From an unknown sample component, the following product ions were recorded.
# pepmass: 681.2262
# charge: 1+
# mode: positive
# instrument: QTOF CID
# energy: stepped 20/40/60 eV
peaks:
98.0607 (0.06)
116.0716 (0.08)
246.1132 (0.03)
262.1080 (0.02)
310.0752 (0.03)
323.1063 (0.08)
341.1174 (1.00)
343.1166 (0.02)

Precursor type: [2M+H]+
What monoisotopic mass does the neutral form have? 340.1093
Ion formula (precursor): C30H41N4O10S2+
Annotated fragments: 323.1063 C15H19N2O4S+, 246.1132 C14H16NO3+, 116.0716 C5H10NO2+, 98.0607 C5H8NO+
The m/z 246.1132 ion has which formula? C14H16NO3+
Formula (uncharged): C15H20N2O5S
Index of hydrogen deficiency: 7
Substructures: carboxylic acid, amide, sulfonamide, benzene ring, pyrrolidine
Structural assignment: CNS(=O)(=O)c1ccc(CCC(=O)N2CCC(C(=O)O)C2)cc1
